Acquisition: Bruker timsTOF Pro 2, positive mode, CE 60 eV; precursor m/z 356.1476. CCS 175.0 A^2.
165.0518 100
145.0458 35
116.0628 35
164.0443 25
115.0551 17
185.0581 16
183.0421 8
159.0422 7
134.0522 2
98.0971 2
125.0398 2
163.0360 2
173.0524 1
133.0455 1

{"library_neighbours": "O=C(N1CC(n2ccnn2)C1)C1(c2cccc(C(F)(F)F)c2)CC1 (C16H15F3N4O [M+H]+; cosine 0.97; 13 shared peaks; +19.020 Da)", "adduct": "[M+H]+", "formula": "C18H20F3NO3", "fragments": "185.0581 C10H8F3+, 183.0421 C10H6F3+, 159.0422 C8H6F3+", "rdbe": "8", "smiles": "CC1CC(C(=O)O)CN(C(=O)C2(c3cccc(C(F)(F)F)c3)CC2)C1"}
